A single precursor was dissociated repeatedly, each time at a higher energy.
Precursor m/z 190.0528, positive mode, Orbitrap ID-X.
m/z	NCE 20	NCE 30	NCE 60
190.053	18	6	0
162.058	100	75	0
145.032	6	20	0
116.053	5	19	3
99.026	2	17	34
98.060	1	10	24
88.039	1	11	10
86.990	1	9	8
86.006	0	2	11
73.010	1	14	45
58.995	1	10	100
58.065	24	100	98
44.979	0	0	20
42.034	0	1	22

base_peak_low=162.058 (C6H12NO2S+); base_peak_high=58.995 (C2H3S+)
Question: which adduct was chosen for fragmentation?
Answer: [M+H]+
Question: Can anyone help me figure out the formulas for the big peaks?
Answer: 162.058 C6H12NO2S+, 145.032 C6H9O2S+, 116.053 C5H10NS+, 99.026 C5H7S+, 98.060 C5H8NO+, 88.039 C3H6NO2+, 86.006 C3H4NS+, 73.010 C3H5S+
Question: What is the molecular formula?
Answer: C7H11NO3S
Question: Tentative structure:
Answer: C1(C)(C)SCC(C(=O)O)NC1=O
